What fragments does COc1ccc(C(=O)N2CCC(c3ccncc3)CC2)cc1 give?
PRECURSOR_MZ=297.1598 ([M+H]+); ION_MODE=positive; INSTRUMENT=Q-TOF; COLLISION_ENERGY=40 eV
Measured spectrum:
[77.039,7%] [C6H5+], [92.026,3%] [C6H4O+], [107.050,9%] [C7H7O+], [120.081,7%] [C8H10N+], [135.045,100%] [C8H7O2+]
